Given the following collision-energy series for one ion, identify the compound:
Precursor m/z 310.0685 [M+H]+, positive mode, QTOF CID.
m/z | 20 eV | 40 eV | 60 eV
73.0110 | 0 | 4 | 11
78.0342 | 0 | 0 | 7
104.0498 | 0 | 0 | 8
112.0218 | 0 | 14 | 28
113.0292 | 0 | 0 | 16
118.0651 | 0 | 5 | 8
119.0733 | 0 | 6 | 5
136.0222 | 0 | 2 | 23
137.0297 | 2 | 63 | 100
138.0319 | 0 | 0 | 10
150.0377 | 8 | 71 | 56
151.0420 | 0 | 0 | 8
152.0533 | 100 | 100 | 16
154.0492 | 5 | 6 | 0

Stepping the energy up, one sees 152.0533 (C8H10NS+) lose its lead to 137.0297 (C7H7NS+).
- Exercise: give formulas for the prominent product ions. 152.0533 C8H10NS+; 150.0377 C8H8NS+; 137.0297 C7H7NS+; 136.0222 C7H6NS+; 113.0292 C5H7NS+; 112.0218 C5H6NS+
- Which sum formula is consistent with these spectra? C13H15N3O2S2
- What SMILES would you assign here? Cc1cnc(C(NS(=O)(=O)c2cccnc2)C2CC2)s1
- Which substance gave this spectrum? N-[cyclopropyl(5-methyl-1,3-thiazol-2-yl)methyl]pyridine-3-sulfonamide
